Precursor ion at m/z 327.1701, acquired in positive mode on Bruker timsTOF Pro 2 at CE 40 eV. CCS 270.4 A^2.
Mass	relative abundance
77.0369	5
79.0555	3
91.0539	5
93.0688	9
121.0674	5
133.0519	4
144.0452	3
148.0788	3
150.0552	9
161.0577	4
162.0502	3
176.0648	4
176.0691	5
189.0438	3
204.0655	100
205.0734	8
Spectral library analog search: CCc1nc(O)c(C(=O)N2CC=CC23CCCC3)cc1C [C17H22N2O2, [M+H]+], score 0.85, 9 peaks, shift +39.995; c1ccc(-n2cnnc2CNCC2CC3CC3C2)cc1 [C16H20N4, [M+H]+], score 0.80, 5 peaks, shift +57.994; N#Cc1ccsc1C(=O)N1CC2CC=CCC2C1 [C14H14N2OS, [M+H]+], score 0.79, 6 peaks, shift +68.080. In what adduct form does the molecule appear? [M+H]+. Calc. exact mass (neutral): 326.1630. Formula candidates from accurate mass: C19H22N2O3 (-0.7 ppm), C11H26N4O5S (+1.3 ppm), C13H24F2N2O5 (-7.7 ppm), C11H27ClN6OS (-8.4 ppm); 40 CHNOPSFCl formulas within 10 ppm. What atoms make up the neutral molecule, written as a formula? C19H22N2O3. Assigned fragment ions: 205.0734 C11H11NO3+; 204.0655 C11H10NO3+; 150.0552 C8H8NO2+; 93.0688 C7H9+; 77.0369 C6H5+. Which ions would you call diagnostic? 77.0369 = phenyl. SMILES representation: COc1ccc(NC(=O)C2CC3C=CC2C3)c(C(=O)NC2CC2)c1. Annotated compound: N-[2-(cyclopropylcarbamoyl)-4-methoxyphenyl]bicyclo[2.2.1]hept-5-ene-2-carboxamide.
